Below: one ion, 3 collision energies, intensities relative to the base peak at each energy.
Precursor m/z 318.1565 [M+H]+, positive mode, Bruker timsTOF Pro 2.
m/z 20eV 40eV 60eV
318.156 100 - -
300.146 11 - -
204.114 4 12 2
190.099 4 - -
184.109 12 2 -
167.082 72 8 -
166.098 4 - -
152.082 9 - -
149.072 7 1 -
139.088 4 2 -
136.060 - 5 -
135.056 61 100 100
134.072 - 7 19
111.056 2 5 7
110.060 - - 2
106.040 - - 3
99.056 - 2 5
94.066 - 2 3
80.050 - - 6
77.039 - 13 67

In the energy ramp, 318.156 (C15H20N5O3+) starts as the base peak and 135.056 (C7H7N2O+) ends as it.
What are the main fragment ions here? 300.146 C15H18N5O2+, 204.114 C11H14N3O+, 184.109 C8H14N3O2+, 167.082 C8H11N2O2+, 135.056 C7H7N2O+, 134.072 C7H8N3+
What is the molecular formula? C15H19N5O3
Predicted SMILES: Cn1cc(OC2COCC2NC(=O)c2cc(C3CC3)[nH]n2)cn1
